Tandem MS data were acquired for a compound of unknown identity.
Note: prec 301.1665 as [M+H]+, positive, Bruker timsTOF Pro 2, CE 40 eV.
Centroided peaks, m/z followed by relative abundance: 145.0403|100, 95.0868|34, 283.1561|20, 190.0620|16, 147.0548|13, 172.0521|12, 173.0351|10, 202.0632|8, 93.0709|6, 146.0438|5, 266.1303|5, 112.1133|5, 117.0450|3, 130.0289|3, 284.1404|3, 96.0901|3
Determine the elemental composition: C16H20N4O2. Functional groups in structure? amide, primary amine, benzene ring, pyrimidine. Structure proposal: NCC(NC(=O)c1nc2ccccc2c(=O)[nH]1)C1CCCC1.
